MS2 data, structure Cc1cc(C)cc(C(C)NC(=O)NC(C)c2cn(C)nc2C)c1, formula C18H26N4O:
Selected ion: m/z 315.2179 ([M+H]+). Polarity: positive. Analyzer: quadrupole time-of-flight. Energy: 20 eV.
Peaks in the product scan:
{"mz_values": [97.0762,123.0921,133.1016,166.0978,193.1341,219.1496,315.2187],
 "intensity_values": [32,100,7,8,2,2,41],
 "assignment": ["C5H9N2+","C7H11N2+","C10H13+","C8H12N3O+","C11H17N2O+","C13H19N2O+","C18H27N4O+"]}
Ion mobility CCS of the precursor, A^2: 179.3
